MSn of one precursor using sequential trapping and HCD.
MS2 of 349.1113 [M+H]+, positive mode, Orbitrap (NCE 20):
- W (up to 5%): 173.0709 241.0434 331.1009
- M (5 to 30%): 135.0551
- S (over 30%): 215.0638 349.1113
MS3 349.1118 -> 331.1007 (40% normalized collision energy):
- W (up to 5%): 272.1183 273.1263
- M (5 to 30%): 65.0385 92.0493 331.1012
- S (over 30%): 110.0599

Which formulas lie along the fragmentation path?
C19H17N4OS+ -(H2O)-> C19H15N4S+
{"formula": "C19H16N4OS", "name": "SDCCGSBI-0133601.P001", "smiles": "Cc1ccnc(NC(=O)c2sc3nc(-c4ccccc4)cn3c2C)c1"}
